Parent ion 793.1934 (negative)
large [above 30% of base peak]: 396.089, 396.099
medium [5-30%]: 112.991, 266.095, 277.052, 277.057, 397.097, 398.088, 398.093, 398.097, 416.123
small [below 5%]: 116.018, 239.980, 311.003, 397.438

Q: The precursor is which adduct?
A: [2M-H]-
Q: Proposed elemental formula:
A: C21H17ClFN3O2
Q: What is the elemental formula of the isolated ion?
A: C42H33Cl2F2N6O4-
Q: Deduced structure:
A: Cc1ccc(NC(=O)Nc2ccccc2)cc1NC(=O)c1ccc(F)cc1Cl
Q: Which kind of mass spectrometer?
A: Bruker timsTOF Pro 2
Q: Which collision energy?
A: 20/40/60 eV combined
Q: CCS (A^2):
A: 274.2
